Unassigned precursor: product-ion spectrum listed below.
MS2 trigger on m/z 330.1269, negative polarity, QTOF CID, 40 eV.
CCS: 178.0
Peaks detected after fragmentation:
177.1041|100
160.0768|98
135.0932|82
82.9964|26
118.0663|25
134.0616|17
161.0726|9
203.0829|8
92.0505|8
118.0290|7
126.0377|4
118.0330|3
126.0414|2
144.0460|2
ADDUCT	[M-H]-
FORMULA	C17H21N3O2S
SMILES	C(C)(NC(=O)NC(C)c1cccc(NC(C)=O)c1)c1cccs1
